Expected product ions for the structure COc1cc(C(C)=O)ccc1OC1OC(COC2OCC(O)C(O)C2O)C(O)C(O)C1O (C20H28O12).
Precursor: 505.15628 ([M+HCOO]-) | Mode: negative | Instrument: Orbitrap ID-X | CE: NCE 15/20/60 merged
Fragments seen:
ms2 = [(59.01356, 21), (71.01362, 17), (89.02435, 22), (131.03500, 11), (149.04555, 19), (150.03185, 92), (165.05551, 24), (293.08621, 100)]
